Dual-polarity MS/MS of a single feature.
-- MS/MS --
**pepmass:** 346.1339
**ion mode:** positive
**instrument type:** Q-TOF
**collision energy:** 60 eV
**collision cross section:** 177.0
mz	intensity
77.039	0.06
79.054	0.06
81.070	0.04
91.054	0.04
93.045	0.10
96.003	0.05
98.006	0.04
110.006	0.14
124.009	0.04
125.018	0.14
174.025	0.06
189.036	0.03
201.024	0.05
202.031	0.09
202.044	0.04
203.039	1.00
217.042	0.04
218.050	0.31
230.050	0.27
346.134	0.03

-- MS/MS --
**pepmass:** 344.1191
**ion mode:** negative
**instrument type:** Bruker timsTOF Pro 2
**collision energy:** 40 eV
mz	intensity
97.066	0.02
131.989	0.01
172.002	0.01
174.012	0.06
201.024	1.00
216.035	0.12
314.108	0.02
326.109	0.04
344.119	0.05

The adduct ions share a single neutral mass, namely 345.1266 from 346.1339 as [M+H]+, 345.1264 from 344.1191 as [M-H]-.
FORMULA: C16H19N5O2S
FRAGMENTS: from the [M-H]- precursor, 326.109 C16H16N5OS-, 216.035 C9H6N5S-, 201.024 C9H5N4S-
SMILES: OCCC1(CNc2ccc3nnc(-c4ccsc4)n3n2)CCOC1
